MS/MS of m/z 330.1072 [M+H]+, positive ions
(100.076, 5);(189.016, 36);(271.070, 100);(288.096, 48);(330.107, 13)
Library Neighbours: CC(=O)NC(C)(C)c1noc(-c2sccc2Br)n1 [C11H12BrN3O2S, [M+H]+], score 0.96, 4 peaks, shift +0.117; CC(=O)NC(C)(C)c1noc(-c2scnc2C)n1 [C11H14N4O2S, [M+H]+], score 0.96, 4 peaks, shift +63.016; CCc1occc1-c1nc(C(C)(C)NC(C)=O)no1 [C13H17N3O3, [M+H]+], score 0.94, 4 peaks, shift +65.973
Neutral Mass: 329.0987
Formula: C14H14F3N3O3
Precursor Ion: C14H15F3N3O3+
Fragments: 288.096 C12H13F3N3O2+; 271.070 C12H10F3N2O2+; 100.076 C5H10NO+
Groups: amide; benzene ring; trifluoromethyl
Smiles: CC(=O)NC(C)(C)c1noc(-c2cccc(OC(F)(F)F)c2)n1
Instrument: Bruker timsTOF Pro 2
Collision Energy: 20 eV
Ccs: 172.8
